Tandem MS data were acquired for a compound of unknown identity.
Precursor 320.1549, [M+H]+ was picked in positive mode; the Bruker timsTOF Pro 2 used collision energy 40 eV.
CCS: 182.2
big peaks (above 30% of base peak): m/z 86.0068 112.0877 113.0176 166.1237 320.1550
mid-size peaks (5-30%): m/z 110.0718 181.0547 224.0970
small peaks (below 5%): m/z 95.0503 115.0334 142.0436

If [M+H]+ is correct, the neutral compound is 320.1549 - 1.0073 = 319.1476 Da.
Formula: C15H21N5OS, +3.0 ppm, RDBE 8 (one of 32 candidates at 10 ppm).
Fragment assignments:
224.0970 C9H14N5S+, loss of C6H8O
181.0547 C7H9N4S+, loss of C8H13NO
166.1237 C10H16NO+, loss of C5H6N4S
95.0503 C6H7O+, loss of C9H15N5S
Correct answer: Cc1cn2nc(N3CCN(C(=O)C4CCCC4)CC3)sc2n1 with formula C15H21N5OS
